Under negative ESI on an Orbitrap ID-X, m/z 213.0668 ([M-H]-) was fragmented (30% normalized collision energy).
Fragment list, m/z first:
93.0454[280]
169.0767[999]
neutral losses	CO2 (carbon dioxide) to 169.0767
formula	C12H10N2O2
smiles	O=C(O)c1cccc(Nc2ccncc2)c1
